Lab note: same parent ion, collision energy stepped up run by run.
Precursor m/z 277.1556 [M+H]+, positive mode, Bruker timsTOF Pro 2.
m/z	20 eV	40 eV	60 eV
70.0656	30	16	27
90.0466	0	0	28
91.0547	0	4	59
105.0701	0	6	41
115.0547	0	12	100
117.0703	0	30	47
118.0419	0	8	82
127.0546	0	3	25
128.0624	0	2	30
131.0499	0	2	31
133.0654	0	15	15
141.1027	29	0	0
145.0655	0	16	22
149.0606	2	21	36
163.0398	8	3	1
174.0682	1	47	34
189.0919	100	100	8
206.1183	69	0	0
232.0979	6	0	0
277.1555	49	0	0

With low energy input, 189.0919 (C12H13O2+) is the prominent product ion; with high energy input, 115.0547 (C9H7+) is.
{"formula": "C15H20N2O3", "smiles": "CCNC(=O)N1CCCC1c1cccc2c1OCCO2"}
